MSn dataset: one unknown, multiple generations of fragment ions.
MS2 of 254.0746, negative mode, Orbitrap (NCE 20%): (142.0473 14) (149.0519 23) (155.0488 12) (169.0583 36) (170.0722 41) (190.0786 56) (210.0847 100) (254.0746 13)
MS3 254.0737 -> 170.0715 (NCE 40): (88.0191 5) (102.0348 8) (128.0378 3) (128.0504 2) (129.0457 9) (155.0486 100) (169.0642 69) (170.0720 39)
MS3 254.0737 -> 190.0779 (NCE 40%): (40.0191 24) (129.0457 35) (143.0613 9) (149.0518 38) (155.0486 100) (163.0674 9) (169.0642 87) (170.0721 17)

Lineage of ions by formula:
C11H10F2N3O2- -(CH2F2O2)-> C10H8N3-
C11H10F2N3O2- -(CHFO2)-> C10H9FN3-
Question: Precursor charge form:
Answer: [M-H]-
Question: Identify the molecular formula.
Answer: C11H11F2N3O2
Question: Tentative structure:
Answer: Cc1cc(C(F)F)c2c(C)nn(CC(=O)O)c2n1
